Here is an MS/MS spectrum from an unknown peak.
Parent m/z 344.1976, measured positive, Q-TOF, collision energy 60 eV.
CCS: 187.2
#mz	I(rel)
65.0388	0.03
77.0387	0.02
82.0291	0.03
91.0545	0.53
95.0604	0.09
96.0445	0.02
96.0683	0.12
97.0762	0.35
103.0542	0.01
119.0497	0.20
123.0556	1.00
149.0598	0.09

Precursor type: [M+H]+
What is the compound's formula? C19H25N3O3
Candidate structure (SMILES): O=C(NCCc1ccc2c(c1)OCO2)c1c(C)nn(C(C)(C)C)c1C
